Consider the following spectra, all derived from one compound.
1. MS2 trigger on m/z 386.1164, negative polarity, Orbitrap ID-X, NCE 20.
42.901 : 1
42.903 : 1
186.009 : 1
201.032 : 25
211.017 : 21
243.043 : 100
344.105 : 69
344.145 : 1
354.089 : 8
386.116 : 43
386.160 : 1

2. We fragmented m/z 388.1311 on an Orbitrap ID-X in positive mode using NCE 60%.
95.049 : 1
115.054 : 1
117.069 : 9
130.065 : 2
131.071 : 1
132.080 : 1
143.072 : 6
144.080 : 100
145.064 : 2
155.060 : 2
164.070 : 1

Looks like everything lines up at 387.1237 from 386.1164 as [M-H]-, 387.1238 from 388.1311 as [M+H]+ neutral.
- Neutral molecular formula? C19H21N3O4S
- Fragment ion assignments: from the [M-H]- precursor, 354.089 C18H16N3O3S-, 344.105 C17H18N3O3S-, 211.017 C8H7N2O3S-, 201.032 C7H9N2O3S-
- Resolved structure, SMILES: COc1ccc(S(=O)(=O)NCCc2c[nH]c3ccccc23)cc1NC(C)=O
